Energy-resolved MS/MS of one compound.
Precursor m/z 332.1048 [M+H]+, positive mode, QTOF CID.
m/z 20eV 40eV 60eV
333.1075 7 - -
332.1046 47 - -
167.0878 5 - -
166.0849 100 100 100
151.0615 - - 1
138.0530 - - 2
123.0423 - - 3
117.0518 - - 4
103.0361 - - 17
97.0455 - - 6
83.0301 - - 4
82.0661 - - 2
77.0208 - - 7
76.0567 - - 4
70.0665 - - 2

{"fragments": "166.0849 C7H11F3N+; 103.0361 C5H5F2+", "formula": "C14H16F3N3OS", "smiles": "N#Cc1ccsc1NC(=O)CCN1CCCC(C(F)(F)F)C1"}
